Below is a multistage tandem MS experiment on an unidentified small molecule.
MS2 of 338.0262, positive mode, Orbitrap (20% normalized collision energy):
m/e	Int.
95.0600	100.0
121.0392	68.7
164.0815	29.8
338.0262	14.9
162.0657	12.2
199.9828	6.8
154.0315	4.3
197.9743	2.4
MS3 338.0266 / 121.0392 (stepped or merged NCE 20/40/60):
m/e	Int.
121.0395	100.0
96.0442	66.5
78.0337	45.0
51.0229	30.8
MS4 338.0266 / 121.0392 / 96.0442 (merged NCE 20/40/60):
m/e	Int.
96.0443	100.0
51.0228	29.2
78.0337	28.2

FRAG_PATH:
C13H12N3O4S2+, minus C7H7NO3S2 gives C6H5N2O+
Adduct: [M+H]+
Formula: C13H11N3O4S2
Name: tenoxicam
Smiles: CN1C(C(=O)Nc2ccccn2)=C(O)c2sccc2S1(=O)=O
